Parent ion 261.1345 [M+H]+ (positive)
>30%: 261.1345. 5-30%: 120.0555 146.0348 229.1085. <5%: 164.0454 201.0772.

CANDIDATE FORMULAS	C13H16N4O2 (-0.4 ppm), C13H24OS2 (+1.4 ppm), C12H20O6 (+4.7 ppm), C10H17FN4O3 (-4.8 ppm); 8 CHNOPSFCl formulas within 5 ppm
FORMULA	C13H16N4O2
NEUTRAL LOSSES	CH4O (methanol) to 229.1085
GROUPS	amide, methoxy, imidazole
SMILES	COC1(CNC(=O)c2cnc3cccnn23)CCC1
INSTRUMENT	Orbitrap ID-X
COLLISION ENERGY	NCE 20%
